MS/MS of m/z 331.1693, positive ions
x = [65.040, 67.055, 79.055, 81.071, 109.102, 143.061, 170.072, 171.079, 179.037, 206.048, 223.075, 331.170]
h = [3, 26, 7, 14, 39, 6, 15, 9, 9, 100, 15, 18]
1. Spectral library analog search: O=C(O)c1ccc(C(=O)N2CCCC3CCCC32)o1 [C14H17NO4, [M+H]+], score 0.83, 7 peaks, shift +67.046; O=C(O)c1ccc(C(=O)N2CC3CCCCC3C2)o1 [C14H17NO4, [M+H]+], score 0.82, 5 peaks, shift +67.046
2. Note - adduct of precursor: [M+H]+
3. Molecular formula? C18H23ClN4
4. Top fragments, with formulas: 223.075 C10H12ClN4+; 206.048 C10H9ClN3+; 170.072 C10H8N3+; 109.102 C8H13+; 67.055 C5H7+
5. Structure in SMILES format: Cc1ccc(CNC(C)C2CC2C2CC2)c(-n2cc(Cl)cn2)n1
6. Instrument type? Bruker timsTOF Pro 2
7. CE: 20/40/60 eV combined
8. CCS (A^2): 183.4
